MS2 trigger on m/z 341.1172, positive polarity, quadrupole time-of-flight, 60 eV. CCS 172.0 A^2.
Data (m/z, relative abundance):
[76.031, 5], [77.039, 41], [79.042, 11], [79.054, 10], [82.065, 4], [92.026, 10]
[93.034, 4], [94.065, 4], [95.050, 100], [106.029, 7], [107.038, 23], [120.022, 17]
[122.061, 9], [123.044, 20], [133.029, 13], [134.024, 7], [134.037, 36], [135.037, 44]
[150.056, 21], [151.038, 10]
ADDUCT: [M+H]+
FORMULA: C15H20N2O5S
RDBE: 7
SMILES: O=C(N)c1cc(S(=O)(=O)N2CCC3(CCOC3)C2)ccc1OC
